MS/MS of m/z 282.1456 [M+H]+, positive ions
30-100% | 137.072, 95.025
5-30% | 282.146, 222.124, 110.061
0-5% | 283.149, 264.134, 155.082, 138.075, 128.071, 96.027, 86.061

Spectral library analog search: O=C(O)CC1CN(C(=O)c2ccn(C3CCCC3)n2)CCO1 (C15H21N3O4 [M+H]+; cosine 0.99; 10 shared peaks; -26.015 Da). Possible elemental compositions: C13H25ClFNS (+1.1 ppm), C13H19N3O4 (+2.7 ppm), C11H16FN7O (-6.1 ppm), C12H22F2NO2P (+9.6 ppm); 17 CHNOPSFCl formulas within 10 ppm. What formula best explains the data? C13H19N3O4. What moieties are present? carboxylic acid, amide, morpholine, pyrazole. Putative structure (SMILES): CC(C)n1ccc(C(=O)N2CCOC(CC(=O)O)C2)n1. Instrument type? Bruker timsTOF Pro 2. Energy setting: stepped 20/40/60 eV. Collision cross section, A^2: 163.0.
